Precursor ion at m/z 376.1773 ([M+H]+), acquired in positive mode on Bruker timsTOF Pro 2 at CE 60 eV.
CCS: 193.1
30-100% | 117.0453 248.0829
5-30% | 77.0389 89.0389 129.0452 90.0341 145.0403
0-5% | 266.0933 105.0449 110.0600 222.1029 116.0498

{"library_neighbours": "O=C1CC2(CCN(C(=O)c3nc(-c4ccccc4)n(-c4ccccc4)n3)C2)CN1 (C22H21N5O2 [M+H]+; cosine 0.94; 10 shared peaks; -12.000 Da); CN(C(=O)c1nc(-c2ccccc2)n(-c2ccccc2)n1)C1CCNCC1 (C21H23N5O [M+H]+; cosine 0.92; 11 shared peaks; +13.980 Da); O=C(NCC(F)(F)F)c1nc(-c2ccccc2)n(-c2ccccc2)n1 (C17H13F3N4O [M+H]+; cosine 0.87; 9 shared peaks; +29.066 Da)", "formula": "C21H21N5O2", "rdbe": "14", "name": "1-(1,5-diphenyl-1H-1,2,4-triazole-3-carbonyl)piperidine-2-carboxamide", "smiles": "c1(-n2nc(C(=O)N3CCCCC3C(N)=O)nc2-c2ccccc2)ccccc1"}
